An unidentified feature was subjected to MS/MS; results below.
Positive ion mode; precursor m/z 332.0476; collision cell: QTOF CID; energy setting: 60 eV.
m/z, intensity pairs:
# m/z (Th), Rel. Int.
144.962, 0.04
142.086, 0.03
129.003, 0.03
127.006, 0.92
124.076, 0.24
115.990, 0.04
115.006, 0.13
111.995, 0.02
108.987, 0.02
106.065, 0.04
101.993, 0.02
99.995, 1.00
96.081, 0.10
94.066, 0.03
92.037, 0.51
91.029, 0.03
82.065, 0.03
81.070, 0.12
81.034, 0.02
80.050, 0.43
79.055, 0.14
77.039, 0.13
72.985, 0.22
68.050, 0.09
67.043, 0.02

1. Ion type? [M+H]+
2. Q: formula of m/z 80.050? C5H6N+
3. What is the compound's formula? C12H14ClN3O4S
4. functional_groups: carboxylic acid, aniline nitrogen, sulfonamide, pyridine, pyrrolidine, aryl chloride
5. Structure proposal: Nc1ncc(Cl)cc1S(=O)(=O)N1C2CCC1C(C(=O)O)C2
